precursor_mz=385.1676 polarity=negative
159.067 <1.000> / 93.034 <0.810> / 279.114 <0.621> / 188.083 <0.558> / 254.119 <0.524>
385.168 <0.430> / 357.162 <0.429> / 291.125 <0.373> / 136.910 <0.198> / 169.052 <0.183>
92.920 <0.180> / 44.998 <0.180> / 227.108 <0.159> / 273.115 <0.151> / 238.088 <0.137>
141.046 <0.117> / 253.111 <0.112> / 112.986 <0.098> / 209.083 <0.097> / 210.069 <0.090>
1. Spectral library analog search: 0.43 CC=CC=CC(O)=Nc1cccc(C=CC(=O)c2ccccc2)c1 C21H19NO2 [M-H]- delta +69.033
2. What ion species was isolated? [M-H]-
3. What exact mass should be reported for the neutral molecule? 386.1743
4. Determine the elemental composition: C23H22N4O2
5. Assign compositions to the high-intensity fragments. 279.114 C17H15N2O2-; 159.067 C8H7N4-; 93.034 C6H5O-
6. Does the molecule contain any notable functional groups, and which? ketone, phenol, benzene ring
7. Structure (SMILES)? n1c(-c2ccccc2)nc2n1C(c1cccc(O)c1)C1=C(CC(C)(C)CC1=O)N2
8. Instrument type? Orbitrap ID-X
9. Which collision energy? NCE 60%
